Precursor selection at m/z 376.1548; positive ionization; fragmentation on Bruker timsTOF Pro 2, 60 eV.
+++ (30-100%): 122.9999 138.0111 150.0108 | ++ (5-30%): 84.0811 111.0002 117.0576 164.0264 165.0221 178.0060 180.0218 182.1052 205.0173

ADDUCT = [M+H]+
NEUTRAL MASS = 375.1462
FORMULA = C18H22ClN5O2
SMILES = C1CCN(C(=O)c2cn(-c3cccc(Cl)c3)nn2)C(CC(=O)NCC)C1
